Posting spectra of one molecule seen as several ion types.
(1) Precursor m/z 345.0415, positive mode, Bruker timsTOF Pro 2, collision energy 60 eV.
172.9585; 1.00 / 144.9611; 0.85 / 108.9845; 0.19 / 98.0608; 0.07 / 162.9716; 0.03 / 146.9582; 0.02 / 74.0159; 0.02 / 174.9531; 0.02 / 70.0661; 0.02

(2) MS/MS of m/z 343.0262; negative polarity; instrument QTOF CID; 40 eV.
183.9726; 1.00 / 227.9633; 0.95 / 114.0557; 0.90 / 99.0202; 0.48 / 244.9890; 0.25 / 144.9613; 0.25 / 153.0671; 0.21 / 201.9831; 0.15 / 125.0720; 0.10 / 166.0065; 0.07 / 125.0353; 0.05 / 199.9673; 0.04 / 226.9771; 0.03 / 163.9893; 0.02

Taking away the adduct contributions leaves 344.0342 from 345.0415 as [M+H]+; 344.0335 from 343.0262 as [M-H]-.
Top-ranked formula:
C14H14Cl2N2O4
Determine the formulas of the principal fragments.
from the [M+H]+ precursor, 144.9611 C6H3Cl2+, 108.9845 C6H2Cl+, 98.0608 C5H8NO+
In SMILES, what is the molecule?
O=C(CNC(=O)c1ccc(Cl)c(Cl)c1)NC1CC(C(=O)O)C1
